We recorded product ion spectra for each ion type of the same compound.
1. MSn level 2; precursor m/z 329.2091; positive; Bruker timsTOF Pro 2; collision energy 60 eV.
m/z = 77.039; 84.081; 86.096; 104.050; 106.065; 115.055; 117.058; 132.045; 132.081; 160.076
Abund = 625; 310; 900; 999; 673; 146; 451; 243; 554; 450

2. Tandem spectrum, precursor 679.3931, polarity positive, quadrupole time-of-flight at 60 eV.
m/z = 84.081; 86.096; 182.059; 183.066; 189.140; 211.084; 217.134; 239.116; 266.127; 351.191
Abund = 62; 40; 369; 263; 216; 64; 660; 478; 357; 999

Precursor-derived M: 328.2018 from 329.2091 as [M+H]+, 328.2019 from 679.3931 as [2M+Na]+.
Q: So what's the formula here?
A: C17H24N6O
Q: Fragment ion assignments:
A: from the [2M+Na]+ precursor, 351.191 C17H24N6NaO+; 239.116 C13H16N2NaO+; 217.134 C13H17N2O+; 189.140 C12H17N2+; 182.059 C10H9NNaO+
Q: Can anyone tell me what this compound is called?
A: 3-{ethyl[(1-propyl-1H-1,2,3,4-tetrazol-5-yl)methyl]amino}-1-phenylpyrrolidin-2-one
Q: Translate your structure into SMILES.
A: CCCn1nnnc1CN(CC)C1CCN(c2ccccc2)C1=O
